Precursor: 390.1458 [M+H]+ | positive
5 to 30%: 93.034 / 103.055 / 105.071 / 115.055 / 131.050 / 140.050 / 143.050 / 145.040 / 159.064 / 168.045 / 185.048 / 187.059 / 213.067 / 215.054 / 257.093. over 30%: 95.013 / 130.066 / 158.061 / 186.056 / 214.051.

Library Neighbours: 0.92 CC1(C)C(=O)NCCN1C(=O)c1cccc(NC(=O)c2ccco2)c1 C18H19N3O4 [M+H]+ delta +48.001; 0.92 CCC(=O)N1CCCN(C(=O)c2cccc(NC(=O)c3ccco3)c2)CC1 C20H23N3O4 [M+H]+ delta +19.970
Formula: C22H19N3O4
Fragments: 214.051 C12H8NO3+, 213.067 C12H9N2O2+, 186.056 C11H8NO2+, 158.061 C10H8NO+, 131.050 C9H7O+, 130.066 C9H8N+, 115.055 C9H7+, 95.013 C5H3O2+
Groups: amide; lactam; benzene ring; piperazine; furan
Smiles: O=C(c1cccc(NC(=O)c2ccco2)c1)N1CCNC(=O)C1c1ccccc1
Instrument: Bruker timsTOF Pro 2
Collision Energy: 60 eV
Ccs: 190.3
